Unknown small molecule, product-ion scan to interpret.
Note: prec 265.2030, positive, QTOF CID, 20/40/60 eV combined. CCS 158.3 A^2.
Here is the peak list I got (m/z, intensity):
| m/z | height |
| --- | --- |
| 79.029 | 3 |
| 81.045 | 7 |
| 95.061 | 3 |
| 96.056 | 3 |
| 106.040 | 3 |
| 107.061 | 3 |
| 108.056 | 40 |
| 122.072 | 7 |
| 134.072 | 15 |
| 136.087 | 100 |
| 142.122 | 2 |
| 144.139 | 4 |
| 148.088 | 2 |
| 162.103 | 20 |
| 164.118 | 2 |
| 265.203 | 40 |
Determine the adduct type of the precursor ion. [M+H]+
Assigned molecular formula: C14H24N4O
Connectivity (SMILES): CC(C)C(O)CN1CCCN(c2cccnn2)CC1
Which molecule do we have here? 3-methyl-1-[4-(pyridazin-3-yl)-1,4-diazepan-1-yl]butan-2-ol
